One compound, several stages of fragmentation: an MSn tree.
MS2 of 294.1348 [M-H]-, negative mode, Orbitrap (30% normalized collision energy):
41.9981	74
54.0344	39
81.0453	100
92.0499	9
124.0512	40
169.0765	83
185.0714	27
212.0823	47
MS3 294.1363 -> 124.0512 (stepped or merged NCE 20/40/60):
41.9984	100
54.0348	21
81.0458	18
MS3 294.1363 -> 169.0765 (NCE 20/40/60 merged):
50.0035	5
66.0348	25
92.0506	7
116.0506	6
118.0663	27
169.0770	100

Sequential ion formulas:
C16H16N5O- -(C11H10N2)-> C5H6N3O-
C16H16N5O- -(C5H7N3O)-> C11H9N2-
formula: C16H17N5O
smiles: Cn1nccc1C(=O)NCCc1cnn(-c2ccccc2)c1
